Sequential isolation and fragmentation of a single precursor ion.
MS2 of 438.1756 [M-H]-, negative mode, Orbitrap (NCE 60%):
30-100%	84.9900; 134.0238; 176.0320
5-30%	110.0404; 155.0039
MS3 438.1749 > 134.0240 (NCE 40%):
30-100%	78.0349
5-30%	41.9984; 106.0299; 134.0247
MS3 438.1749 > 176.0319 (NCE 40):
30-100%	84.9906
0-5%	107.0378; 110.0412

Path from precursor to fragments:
C20H23F3N5O3- -(C13H19F3N4O)-> C7H4NO2-
formula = C20H24F3N5O3
smiles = Cn1nc(C2CCN(CC(=O)Nc3ccc(OC(F)(F)F)cc3)CC2)n(C2CC2)c1=O
